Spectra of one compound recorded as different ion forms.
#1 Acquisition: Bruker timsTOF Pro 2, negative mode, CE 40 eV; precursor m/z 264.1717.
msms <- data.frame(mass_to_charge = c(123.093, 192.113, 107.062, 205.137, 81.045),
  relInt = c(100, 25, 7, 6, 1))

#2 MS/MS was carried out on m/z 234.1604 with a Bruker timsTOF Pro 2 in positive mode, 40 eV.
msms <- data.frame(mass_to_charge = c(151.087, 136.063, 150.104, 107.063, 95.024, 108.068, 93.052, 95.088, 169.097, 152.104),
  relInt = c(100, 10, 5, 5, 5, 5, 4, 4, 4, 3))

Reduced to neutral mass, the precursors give 265.1790 from 264.1717 as [M-H]-; 265.1793 from 234.1604 as [M+H-CH3OH]+.
formula	C14H23N3O2
fragments	from the [M+H-CH3OH]+ precursor, 151.087 C8H11N2O+, 150.104 C8H12N3+, 136.063 C7H8N2O+, 108.068 C6H8N2+, 95.024 C4H3N2O+
smiles	COCC1CCC1NC(=O)c1cc(C(C)(C)C)n[nH]1
